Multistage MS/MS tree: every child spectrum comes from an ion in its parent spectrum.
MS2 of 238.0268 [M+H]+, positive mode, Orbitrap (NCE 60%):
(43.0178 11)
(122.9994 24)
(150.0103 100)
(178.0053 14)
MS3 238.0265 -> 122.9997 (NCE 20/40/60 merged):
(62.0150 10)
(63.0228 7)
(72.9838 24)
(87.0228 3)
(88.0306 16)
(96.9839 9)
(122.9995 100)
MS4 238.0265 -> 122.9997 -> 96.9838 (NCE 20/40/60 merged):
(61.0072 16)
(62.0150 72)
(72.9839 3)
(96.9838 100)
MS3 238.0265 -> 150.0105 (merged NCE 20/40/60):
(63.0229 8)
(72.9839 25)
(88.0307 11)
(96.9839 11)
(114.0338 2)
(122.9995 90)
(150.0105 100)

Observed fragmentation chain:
C11H9ClNO3+ -(C3H4O3)-> C8H5ClN+
Molecular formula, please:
C11H8ClNO3
What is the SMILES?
Cc1oc(-c2ccc(Cl)cc2)nc1C(=O)O
